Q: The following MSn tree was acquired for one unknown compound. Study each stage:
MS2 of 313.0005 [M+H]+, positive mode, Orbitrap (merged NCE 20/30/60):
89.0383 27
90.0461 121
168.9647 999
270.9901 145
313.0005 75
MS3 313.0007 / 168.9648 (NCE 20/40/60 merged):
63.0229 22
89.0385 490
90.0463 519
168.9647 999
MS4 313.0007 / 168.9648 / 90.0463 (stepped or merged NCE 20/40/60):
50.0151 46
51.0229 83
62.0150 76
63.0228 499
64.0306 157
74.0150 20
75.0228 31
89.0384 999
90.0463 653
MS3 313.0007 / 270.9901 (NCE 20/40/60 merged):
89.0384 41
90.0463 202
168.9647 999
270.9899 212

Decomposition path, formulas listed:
C12H14BrN2OS+, minus C5H8N2OS gives C7H6Br+, minus Br gives C7H6+
C12H14BrN2OS+, minus C2H2O gives C10H12BrN2S+
FORMULA	C12H13BrN2OS
SMILES	CC(=O)N1CCN=C1SCc1ccc(Br)cc1
